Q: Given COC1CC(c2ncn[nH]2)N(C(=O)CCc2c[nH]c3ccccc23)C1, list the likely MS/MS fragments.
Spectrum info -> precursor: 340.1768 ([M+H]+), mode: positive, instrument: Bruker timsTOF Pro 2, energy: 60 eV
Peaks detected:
strong (>30%): 130.0661 [C9H8N+]
medium (5-30%): 70.0411 [C2H4N3+] 100.0769 [C5H10NO+] 103.0551 120.0565 [C6H6N3+]
weak (<5%): 68.0508 [C4H6N+] 77.0400 [C6H5+] 96.0563 [C4H6N3+] 137.0830 [C6H9N4+]
